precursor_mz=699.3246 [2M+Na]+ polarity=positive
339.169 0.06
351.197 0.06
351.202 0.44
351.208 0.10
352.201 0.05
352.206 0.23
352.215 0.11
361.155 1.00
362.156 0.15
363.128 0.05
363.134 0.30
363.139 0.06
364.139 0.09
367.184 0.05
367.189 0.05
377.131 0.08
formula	C17H26N2O3S
instrument	Bruker timsTOF Pro 2
collision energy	40 eV
ccs	256.1
